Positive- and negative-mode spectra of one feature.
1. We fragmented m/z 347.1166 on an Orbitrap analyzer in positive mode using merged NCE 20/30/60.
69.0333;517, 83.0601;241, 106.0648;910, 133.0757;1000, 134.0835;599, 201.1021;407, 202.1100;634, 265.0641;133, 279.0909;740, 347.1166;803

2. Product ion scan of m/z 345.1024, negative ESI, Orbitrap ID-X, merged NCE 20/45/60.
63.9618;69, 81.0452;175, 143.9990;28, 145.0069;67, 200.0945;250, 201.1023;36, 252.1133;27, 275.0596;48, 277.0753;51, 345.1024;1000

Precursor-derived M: 346.1093 from 347.1166 as [M+H]+; 346.1097 from 345.1024 as [M-H]-.
FORMULA	C16H18N4O3S
FRAGMENTS	from the [M-H]- precursor, 277.0753 C12H13N4O2S-, 275.0596 C12H11N4O2S-, 145.0069 C4H5N2O2S-, 81.0452 C4H5N2-, 63.9618 O2S-
SMILES	c12ccc(NS(=O)(=O)c3cnn(C)c3)cc1N(C(=O)C1CC1)CC2
